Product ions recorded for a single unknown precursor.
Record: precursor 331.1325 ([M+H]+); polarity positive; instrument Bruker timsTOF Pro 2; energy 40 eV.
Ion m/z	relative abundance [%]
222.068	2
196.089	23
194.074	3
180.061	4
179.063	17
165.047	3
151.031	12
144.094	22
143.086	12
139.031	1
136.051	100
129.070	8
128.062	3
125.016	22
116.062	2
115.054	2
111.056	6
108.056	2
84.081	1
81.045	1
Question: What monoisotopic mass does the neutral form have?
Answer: 330.1247
Question: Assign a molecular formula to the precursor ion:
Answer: C17H20ClN4O+
Question: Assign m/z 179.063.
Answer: C11H12Cl+
Question: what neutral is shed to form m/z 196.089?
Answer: C6H5N3O
Question: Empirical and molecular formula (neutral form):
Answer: C17H19ClN4O
Question: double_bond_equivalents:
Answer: 10
Question: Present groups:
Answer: urea; benzene ring; piperidine; aryl chloride
Question: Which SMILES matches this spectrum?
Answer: Cc1nnccc1NC(=O)N1CCC(c2cccc(Cl)c2)CC1
